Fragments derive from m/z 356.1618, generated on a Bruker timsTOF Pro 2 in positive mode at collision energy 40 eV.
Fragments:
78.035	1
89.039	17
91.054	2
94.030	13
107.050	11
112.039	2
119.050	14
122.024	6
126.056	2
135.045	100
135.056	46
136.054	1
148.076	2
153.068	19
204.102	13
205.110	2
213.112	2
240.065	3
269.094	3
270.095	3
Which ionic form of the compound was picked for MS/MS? [M+H]+. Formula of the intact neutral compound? C19H21N3O4. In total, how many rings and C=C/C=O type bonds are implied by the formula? 11. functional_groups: amide, alcohol, benzene ring, pyridine, pyrrolidine. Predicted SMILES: CNC(=O)c1cc(OC2CCN(C(=O)c3cccc(CO)c3)C2)ccn1.
